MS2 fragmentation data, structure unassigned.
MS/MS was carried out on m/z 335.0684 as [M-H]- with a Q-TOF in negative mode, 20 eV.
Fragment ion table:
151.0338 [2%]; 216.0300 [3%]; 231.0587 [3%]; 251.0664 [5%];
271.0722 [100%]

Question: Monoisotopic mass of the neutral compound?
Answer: 336.0755
Question: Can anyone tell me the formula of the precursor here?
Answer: C13H14F3N2O3S-
Question: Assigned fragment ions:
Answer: 271.0722 C12H13F2N2OS-; 251.0664 C12H12FN2OS-
Question: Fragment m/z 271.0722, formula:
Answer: C12H13F2N2OS-
Question: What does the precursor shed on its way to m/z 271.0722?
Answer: CHFO2
Question: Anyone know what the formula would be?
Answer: C13H15F3N2O3S
Question: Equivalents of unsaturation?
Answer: 6
Question: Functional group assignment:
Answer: carboxylic acid, amide, pyrrolidine, thiazole, trifluoromethyl
Question: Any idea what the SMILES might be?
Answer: OC(=O)C1(C(F)(F)F)CCN(C(=O)Cc2csc(CC)n2)C1
